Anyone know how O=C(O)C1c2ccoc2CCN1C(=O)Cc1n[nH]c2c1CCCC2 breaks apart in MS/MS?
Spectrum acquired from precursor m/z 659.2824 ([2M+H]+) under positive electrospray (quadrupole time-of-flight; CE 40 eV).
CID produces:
330.1456 / 1.000 C17H20N3O4+, 122.0597 / 0.105 C7H8NO+, 163.0857 / 0.043 C9H11N2O+, 180.1139 / 0.029 C9H14N3O+
CCS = 248.5
